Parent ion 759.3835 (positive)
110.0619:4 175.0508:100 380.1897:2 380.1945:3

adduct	[2M+H]+
neutral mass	379.1896
formula	C22H25N3O3
smiles	Cc1cccc(C)c1OC1CCN(C(=O)c2ccc3c(c2)[nH]c(=O)n3C)CC1
instrument	Bruker timsTOF Pro 2
collision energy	60 eV
ccs	288.3
